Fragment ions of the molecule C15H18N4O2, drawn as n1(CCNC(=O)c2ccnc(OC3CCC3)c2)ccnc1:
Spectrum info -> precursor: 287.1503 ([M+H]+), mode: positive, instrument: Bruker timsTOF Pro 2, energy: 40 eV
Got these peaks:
major [>30%]:
122.024 [C6H4NO2+] 165.066 [C8H9N2O2+]
moderate [5-30%]:
94.029 [C5H4NO+] 191.082 [C10H11N2O2+] 219.113 [C12H15N2O2+]
minor [<5%]:
69.045 [C3H5N2+] 120.081 [C8H10N+] 137.071 [C7H9N2O+] 148.076 [C9H10NO+] 176.070 [C10H10NO2+]
